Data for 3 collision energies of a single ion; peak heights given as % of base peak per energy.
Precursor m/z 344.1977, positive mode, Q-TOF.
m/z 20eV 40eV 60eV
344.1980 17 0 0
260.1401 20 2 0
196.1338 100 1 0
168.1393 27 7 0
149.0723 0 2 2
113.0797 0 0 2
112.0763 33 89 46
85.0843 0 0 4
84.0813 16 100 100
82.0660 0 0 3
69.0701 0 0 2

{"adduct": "[M+H]+", "fragments": "260.1401 C14H18N3O2+, 168.1393 C10H18NO+, 112.0763 C6H10NO+, 84.0813 C5H10N+", "formula": "C19H25N3O3", "smiles": "CCC(C)C(=O)N1CCCC(c2nc(-c3ccc(OC)cc3)no2)C1", "name": "1-{3-[3-(4-methoxyphenyl)-1,2,4-oxadiazol-5-yl]piperidin-1-yl}-2-methylbutan-1-one"}
